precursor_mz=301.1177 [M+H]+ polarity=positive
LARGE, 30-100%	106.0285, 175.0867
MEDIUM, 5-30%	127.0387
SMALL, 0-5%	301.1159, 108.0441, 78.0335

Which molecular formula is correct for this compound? C16H16N2O4. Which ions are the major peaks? 175.0867 C10H11N2O+, 127.0387 C6H7O3+, 106.0285 C6H4NO+. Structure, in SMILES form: Cc1cc(OC2CCN(C(=O)c3cccnc3)C2)cc(=O)o1. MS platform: Orbitrap ID-X. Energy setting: 30% (normalized).
